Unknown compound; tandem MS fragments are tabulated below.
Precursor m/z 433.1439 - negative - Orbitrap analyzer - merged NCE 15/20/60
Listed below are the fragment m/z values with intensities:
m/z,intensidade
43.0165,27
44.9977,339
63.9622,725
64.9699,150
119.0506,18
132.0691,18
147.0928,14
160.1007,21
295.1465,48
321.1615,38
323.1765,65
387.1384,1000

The [M+HCOO]- assignment implies a neutral mass of 433.1439 - 44.9982 = 388.1457 Da.
Mass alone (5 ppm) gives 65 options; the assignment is C20H24N2O4S, error 0.0 ppm, RDBE 10.
Product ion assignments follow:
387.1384 C20H23N2O4S-, loss of formic acid from the adduct (CH2O2)
323.1765 C20H23N2O2-, loss of CH2O4S
295.1465 C18H19N2O2-, loss of C3H6O4S
64.9699 HO2S-, loss of C21H24N2O4
63.9622 O2S-, loss of C21H25N2O4
Proposed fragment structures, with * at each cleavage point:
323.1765 *CCCCN(*)c1ccc(NC(=O)CCc2ccc(OC)cc2)cc1
295.1465 *CCN(*)c1ccc(NC(=O)CCc2ccc(OC)cc2)cc1
Formula C20H24N2O4S - structure COc1ccc(CCC(=O)Nc2ccc(N3CCCCS3(=O)=O)cc2)cc1.
